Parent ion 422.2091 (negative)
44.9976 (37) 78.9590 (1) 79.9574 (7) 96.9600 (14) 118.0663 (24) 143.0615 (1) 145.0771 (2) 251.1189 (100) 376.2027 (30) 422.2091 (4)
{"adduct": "[M+HCOO]-", "neutral_mass": "377.2103", "formula": "C23H27N3O2", "smiles": "O=C(Nc1ccc2c(c1)CN(C(=O)c1ccccc1)CC2)NC1CCCCC1", "instrument": "Orbitrap ID-X, MSn scans merged into one pseudo-MS2", "collision_energy": "stepped or merged NCE 15/20/40/60"}
